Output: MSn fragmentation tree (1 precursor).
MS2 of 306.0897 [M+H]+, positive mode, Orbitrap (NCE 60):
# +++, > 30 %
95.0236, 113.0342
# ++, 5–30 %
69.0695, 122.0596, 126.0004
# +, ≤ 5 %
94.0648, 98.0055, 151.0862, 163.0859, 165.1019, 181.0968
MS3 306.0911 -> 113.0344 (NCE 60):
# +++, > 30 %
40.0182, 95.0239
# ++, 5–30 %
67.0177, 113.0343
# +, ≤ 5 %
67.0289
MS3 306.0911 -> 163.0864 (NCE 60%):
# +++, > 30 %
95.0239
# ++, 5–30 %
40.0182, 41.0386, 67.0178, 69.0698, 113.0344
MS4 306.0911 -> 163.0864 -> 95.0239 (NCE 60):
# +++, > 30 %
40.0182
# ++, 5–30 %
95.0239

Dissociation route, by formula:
C14H16N3O3S+ -(C5H5NO2S)-> C9H11N2O+ -(C5H8)-> C4H3N2O+
Formula	C14H15N3O3S
Smiles	O=C(O)c1csc(NC(=O)c2ccn(C3CCCC3)n2)c1
